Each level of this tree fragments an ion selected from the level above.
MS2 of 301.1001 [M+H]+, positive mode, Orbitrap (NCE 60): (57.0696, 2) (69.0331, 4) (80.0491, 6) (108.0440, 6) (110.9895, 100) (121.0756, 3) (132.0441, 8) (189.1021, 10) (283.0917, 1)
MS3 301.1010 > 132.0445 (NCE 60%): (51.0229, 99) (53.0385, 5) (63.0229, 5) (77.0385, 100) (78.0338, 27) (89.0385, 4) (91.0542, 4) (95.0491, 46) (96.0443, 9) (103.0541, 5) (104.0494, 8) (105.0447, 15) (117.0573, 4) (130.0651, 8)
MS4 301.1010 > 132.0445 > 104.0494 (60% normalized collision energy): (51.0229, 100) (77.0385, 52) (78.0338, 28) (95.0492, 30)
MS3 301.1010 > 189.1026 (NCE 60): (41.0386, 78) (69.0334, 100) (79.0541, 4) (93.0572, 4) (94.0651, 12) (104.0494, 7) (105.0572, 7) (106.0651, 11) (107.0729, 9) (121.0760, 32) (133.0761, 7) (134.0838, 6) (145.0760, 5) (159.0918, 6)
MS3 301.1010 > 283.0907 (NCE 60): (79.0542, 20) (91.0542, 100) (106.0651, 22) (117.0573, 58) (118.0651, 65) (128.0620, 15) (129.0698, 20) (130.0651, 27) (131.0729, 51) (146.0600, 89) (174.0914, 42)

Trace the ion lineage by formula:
C16H17N2O2S+ -(C8H11NOS)-> C8H6NO+ -(CO)-> C7H6N+
C16H17N2O2S+ -(C5H4OS)-> C11H13N2O+
C16H17N2O2S+ -(H2O)-> C16H15N2OS+
1. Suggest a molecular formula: C16H16N2O2S
2. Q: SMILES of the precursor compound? Cc1cc(NC(=O)c2ccsc2)ccc1N1CCCC1=O
